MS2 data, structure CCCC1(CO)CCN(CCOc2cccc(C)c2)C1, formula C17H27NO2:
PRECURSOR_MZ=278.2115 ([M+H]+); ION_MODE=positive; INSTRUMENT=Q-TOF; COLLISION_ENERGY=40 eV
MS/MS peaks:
82.0651 (0.345), 91.0544 (0.217), 95.0860 (0.148), 96.0811 (1.000), 101.0835 (0.189), 110.0966 (0.359), 112.1121 (0.200), 126.1278 (0.135), 135.0812 (0.241), 152.1439 (0.143), 170.1545 (1.000), 278.2117 (0.203)
